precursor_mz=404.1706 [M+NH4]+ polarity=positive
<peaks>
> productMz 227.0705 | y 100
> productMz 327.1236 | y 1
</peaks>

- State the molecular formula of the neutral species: C21H22O7
- Peak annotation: 227.0705 C14H11O3+
- Which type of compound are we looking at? Coumarins and derivatives / Pyranocoumarins
- SMILES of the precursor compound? CC=C(C)C(=O)OC1C(OC(C)=O)c2c(ccc3ccc(=O)oc23)OC1(C)C
- Can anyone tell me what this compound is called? DL-Praeruptorin A
- Instrument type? Orbitrap ID-X
- CE: NCE 20%
